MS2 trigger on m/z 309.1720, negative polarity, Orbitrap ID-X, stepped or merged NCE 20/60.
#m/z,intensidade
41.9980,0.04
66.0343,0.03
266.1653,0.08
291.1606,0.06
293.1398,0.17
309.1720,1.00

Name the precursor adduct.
[M-H]-
What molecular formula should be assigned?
C18H22N4O
For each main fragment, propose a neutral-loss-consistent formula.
293.1398 C17H17N4O-, 291.1606 C18H19N4-, 266.1653 C17H20N3-, 41.9980 CNO-
What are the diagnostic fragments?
41.9980 = cyanate
RDB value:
10
Translate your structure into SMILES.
CC(C)(C)c1cc(Nc2ccc(C(N)=O)cc2)nc(C2CC2)n1
